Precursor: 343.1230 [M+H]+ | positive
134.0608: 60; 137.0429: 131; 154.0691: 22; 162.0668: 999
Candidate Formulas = C18H24Cl2O2 (+1.1 ppm), C17H18N4O2S (+2.0 ppm), C14H16F2N4O4 (+5.2 ppm), C15H28Cl2O2S (-8.7 ppm), C17H23FO2S2 (+9.9 ppm); 79 CHNOPSFCl formulas within 10 ppm
Formula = C17H18N4O2S
Fragments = 162.0668 C8H8N3O+; 137.0429 C8H9S+
Smiles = Cc1[nH]c2ccnn2c(=O)c1CC(=O)N1CCCC1c1ccsc1
Instrument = Bruker timsTOF Pro 2
Collision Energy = 40 eV
Ccs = 176.2
